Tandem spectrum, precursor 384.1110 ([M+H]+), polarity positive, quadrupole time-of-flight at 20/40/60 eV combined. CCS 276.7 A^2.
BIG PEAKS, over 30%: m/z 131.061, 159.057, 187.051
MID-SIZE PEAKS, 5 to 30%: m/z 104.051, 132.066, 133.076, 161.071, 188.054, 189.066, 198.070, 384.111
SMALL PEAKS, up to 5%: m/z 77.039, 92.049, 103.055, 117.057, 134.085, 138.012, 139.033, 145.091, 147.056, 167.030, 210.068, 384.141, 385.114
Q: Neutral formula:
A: C20H18ClN3O3
Q: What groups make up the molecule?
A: amide; benzene ring; morpholine; aryl chloride
Q: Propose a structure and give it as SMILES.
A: n1(CC(=O)N2CCOC(c3ccc(Cl)cc3)C2)c(=O)cnc2ccccc21
